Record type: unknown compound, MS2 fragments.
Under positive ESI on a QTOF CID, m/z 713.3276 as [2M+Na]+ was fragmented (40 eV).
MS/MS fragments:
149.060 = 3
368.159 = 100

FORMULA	C18H23N3O4
SMILES	COc1cc(C(=O)N2CCOCC2c2noc(C(C)C)n2)ccc1C
NAME	4-(3-methoxy-4-methylbenzoyl)-3-[5-(propan-2-yl)-1,2,4-oxadiazol-3-yl]morpholine
